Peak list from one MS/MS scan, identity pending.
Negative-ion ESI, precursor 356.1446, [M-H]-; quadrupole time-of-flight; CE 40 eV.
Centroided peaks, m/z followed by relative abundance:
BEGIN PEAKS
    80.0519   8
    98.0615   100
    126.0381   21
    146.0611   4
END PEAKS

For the [M-H]- case the neutral comes to 356.1446 + 1.0073 = 357.1519 Da.
Accurate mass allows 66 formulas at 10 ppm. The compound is C19H23N3O2S (+2.2 ppm, 10 rings plus double bonds).
Interpretation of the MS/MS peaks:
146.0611 C9H8NO-, loss of C10H14N2OS
126.0381 C6H8NS-, loss of C13H14N2O2
98.0615 C5H8NO-, loss of C14H14N2OS
80.0519 C5H6N-, loss of C14H16N2O2S
The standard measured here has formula C19H23N3O2S and structure CCCc1ncc(C(=O)Nc2ccc(CN(C(C)=O)C3CC3)cc2)s1.
